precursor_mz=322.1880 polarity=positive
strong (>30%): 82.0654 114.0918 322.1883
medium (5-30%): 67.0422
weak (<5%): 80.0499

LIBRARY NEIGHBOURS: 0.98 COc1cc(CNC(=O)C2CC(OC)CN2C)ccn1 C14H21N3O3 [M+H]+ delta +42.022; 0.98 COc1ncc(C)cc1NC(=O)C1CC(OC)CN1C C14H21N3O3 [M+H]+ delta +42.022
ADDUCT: [M+H]+
CANDIDATE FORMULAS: C15H23N5O3 (+2.0 ppm), C15H31NO2S2 (+3.4 ppm), C15H23F4N3 (-6.5 ppm), C13H22F3N5O (+9.6 ppm); 16 CHNOPSFCl formulas within 10 ppm
FORMULA: C15H23N5O3
FRAGMENTS: 114.0918 C6H12NO+; 82.0654 C5H8N+; 67.0422 C4H5N+
SMILES: COC1CC(C(=O)N2CCN(c3cnn(C)c3)C(=O)C2)N(C)C1
NAME: 4-[(2S,4S)-4-methoxy-1-methylpyrrolidine-2-carbonyl]-1-(1-methyl-1H-pyrazol-4-yl)piperazin-2-one
INSTRUMENT: Bruker timsTOF Pro 2
COLLISION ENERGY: 20/40/60 eV combined
CCS: 178.7
